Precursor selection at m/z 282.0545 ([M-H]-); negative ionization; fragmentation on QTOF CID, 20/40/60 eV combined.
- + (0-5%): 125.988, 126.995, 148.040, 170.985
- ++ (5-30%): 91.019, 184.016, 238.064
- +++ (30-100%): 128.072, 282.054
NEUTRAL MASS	283.0611
FORMULA	C13H14ClNO4
NEUTRAL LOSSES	CO2 (carbon dioxide) to 238.064
GROUPS	carboxylic acid; amide; phenol; benzene ring; aryl chloride
SMILES	CN(C(=O)c1ccc(O)c(Cl)c1)C1CC(C(=O)O)C1
